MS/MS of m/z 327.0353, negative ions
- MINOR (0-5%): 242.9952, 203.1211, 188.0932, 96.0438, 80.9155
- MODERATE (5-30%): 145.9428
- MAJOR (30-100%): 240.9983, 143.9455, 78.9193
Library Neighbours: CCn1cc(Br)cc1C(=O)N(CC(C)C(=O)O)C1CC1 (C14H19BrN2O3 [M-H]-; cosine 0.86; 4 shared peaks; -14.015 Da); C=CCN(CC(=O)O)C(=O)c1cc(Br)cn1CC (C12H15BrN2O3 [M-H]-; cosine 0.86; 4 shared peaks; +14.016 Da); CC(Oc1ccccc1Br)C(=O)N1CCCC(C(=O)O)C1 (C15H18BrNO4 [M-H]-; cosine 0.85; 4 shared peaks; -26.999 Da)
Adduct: [M-H]-
Neutral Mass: 328.0423
Formula: C13H17BrN2O3
Fragments: 240.9983 C9H10BrN2O-, 203.1211 C12H15N2O-, 143.9455 C4H3BrN-, 96.0438 C5H6NO-, 78.9193 Br-
Diagnostic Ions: 78.9193 = bromide
Groups: carboxylic acid, amide, pyrrolidine, aryl bromide
Smiles: CC(C)n1cc(Br)cc1C(=O)N1CCCC1C(=O)O
Name: 1-[4-bromo-1-(propan-2-yl)-1H-pyrrole-2-carbonyl]pyrrolidine-2-carboxylic acid
Instrument: Bruker timsTOF Pro 2
Collision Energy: 40 eV
Ccs: 167.8
